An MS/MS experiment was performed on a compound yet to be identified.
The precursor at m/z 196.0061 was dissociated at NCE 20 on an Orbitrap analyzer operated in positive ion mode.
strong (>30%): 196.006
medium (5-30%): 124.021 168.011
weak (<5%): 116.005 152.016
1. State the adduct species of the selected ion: [M+H]+
2. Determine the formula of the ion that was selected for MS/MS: C8H6NO3S+
3. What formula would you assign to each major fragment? 168.011 C7H6NO2S+; 124.021 C6H6NS+
4. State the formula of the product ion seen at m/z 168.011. C7H6NO2S+
5. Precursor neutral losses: CO (carbon monoxide) to 168.011
6. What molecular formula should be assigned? C8H5NO3S
7. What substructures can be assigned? carboxylic acid, furan, thiazole
8. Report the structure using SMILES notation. O=C(O)c1cnc(-c2ccoc2)s1
